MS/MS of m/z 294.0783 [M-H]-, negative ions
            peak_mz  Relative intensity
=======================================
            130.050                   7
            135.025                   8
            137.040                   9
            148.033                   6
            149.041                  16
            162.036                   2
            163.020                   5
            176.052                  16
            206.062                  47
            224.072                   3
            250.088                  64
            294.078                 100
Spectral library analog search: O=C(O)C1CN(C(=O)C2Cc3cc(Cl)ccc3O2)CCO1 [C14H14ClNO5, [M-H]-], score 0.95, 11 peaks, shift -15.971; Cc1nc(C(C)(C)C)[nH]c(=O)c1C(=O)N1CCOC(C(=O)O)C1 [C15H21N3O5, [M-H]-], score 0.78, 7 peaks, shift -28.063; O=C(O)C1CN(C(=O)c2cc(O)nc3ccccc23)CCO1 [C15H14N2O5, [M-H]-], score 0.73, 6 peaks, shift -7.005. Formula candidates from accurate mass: C14H14FNO5 (-0.1 ppm), C10H13N7O2S (+1.5 ppm), C12H14ClN5O2 (+6.7 ppm), C12H19F2NOS2 (-6.9 ppm); 39 CHNOPSFCl formulas within 10 ppm. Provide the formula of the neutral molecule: C14H14FNO5. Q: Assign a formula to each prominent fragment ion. 250.088 C13H13FNO3-, 206.062 C11H9FNO2-, 149.041 C9H6FO-. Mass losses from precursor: CO2 (carbon dioxide) to 250.088. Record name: 4-(5-fluoro-2,3-dihydro-1-benzofuran-2-carbonyl)morpholine-2-carboxylic acid. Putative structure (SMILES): C(=O)(C1Cc2cc(F)ccc2O1)N1CCOC(C(=O)O)C1. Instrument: Bruker timsTOF Pro 2. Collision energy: stepped 20/40/60 eV. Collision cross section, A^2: 236.9.
